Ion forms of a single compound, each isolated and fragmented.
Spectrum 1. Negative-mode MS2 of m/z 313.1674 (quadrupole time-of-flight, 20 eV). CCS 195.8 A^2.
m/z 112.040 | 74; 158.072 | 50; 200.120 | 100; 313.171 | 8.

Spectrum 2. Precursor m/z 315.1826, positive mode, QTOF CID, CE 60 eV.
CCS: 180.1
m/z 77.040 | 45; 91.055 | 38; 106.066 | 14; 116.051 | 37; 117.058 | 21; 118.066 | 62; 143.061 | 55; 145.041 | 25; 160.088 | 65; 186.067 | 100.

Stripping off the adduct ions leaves 314.1747 from 313.1674 as [M-H]-; 314.1753 from 315.1826 as [M+H]+.
{"formula": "C17H22N4O2", "fragments": "from the [M+H]+ precursor, 186.067 C10H8N3O+; 160.088 C9H10N3+; 143.061 C9H7N2+; 77.040 C6H5+", "smiles": "CC(C)n1nc(-c2ccccc2)cc1NC(=O)NC1(CO)CC1"}
